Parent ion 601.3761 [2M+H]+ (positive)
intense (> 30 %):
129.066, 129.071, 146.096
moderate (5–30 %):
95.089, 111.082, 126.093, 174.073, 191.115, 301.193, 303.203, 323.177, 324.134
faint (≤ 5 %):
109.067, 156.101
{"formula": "C18H24N2O2", "smiles": "O=C(NCCC1CCCCO1)NC1C2Cc3ccccc3C21", "instrument": "Bruker timsTOF Pro 2", "collision_energy": "60 eV", "ccs": "253.5"}
